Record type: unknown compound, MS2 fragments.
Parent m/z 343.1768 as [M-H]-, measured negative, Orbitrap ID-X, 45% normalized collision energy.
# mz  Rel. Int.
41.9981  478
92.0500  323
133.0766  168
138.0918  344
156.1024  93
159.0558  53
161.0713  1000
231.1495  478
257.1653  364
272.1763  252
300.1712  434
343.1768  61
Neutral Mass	344.1848
Fragments	300.1712 C17H22N3O2-, 272.1763 C16H22N3O-, 257.1653 C16H21N2O-, 231.1495 C14H19N2O-, 161.0713 C9H9N2O-, 138.0918 C8H12NO-, 92.0500 C6H6N-, 41.9981 CNO-
Formula	C18H24N4O3
Groups	amide, imide, secondary amine, urea, benzene ring, piperidine
Smiles	CC1(c2cccc(NC(=O)CCC3CCNCC3)c2)NC(=O)NC1=O
